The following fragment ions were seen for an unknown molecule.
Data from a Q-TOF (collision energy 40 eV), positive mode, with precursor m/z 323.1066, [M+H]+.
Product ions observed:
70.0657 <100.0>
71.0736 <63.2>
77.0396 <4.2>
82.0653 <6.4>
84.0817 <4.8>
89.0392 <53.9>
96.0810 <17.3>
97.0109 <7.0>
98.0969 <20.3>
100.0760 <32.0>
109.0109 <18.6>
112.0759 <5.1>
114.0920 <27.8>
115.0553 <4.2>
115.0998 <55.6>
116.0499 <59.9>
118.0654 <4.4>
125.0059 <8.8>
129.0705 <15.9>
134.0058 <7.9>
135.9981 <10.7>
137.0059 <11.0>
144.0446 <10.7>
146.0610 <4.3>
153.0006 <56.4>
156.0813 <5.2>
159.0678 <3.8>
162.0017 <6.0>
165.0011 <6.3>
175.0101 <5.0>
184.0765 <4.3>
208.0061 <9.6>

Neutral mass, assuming [M+H]+: 323.1066 - 1.0073 = 322.0993 Da.
We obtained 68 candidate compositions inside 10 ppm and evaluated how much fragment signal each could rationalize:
C14H16FN4O2P -0.5 ppm, 88%
C15H18N2O4S +1.8 ppm, 100%
C11H17F2N4O3P -4.1 ppm, 89%
C10H19ClN6O2S +4.5 ppm, 82%
C9H19N6O3PS +5.1 ppm, 97%
The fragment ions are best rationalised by C15H18N2O4S (delta +1.8 ppm, RDBE 8).
Fragment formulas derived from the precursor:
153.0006 C7H5O2S+, loss of C8H14N2O2
116.0499 C8H6N+, loss of C7H13NO4S
115.0998 C6H13NO+, loss of C9H6NO3S
114.0920 C6H12NO+, loss of C9H7NO3S
100.0760 C5H10NO+, loss of C10H9NO3S
71.0736 C4H9N+, loss of C11H10NO4S
70.0657 C4H8N+, loss of C11H11NO4S
Explained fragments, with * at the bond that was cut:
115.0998 *N1CC(C)OC(C)C1
114.0920 *N1CC(C)OC(C)C1
Here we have (2R,6S)-2,6-dimethyl-4-[2-(1,2-oxazol-5-yl)benzenesulfonyl]morpholine, C15H18N2O4S, whose SMILES is CC1CN(S(=O)(=O)c2ccccc2-c2ccno2)CC(C)O1.
